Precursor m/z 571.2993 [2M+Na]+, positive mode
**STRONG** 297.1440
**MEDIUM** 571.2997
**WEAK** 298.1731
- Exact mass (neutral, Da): 274.1542
- Formula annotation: C13H18N6O
- From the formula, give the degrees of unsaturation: 8
- Instrument: Bruker timsTOF Pro 2
- Energy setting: 20 eV
- Collision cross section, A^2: 232.2
